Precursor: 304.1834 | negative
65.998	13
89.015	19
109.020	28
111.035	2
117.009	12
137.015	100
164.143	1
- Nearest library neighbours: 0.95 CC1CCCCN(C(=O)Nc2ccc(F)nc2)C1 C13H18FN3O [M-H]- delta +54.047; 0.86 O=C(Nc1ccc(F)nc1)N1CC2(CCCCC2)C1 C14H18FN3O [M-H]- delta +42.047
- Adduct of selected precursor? [M-H]-
- Formulas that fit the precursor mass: C17H24FN3O (+1.1 ppm), C7H22F3N9O (+2.4 ppm), C16H29ClFNO (-4.9 ppm), C9H23N9O3 (-5.6 ppm); 13 CHNOPSFCl formulas within 10 ppm
- Determine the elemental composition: C17H24FN3O
- Main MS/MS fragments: 117.009 C6HN2O-, 109.020 C5H2FN2-, 89.015 C5HN2-, 65.998 C3NO-
- Output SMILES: CC1CCN(C(=O)Nc2ccc(F)nc2)CC12CCCCC2
- Instrument: Bruker timsTOF Pro 2
- CE: 60 eV
- Collision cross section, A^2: 184.7
